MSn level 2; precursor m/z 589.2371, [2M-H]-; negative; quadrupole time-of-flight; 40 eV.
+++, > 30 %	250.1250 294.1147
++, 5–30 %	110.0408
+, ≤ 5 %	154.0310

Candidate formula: C15H18FNO4. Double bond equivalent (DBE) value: 7. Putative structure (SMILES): O=C(O)c1cc(NC(=O)C(O)C2CCCCC2)ccc1F.
